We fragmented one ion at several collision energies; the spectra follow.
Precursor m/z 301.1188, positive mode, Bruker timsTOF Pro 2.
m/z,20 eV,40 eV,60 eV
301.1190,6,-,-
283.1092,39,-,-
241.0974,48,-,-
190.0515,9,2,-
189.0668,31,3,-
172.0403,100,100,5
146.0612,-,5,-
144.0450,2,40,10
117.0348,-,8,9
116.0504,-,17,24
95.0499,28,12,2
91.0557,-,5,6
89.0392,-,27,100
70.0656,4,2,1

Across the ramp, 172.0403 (C10H6NO2+) is the base peak at the low end and 89.0392 (C7H5+) at the high end.
ADDUCT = [M+H]+
FORMULA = C16H16N2O4
SMILES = O=C(O)CC1(NC(=O)c2cccc(-c3cnco3)c2)CCC1
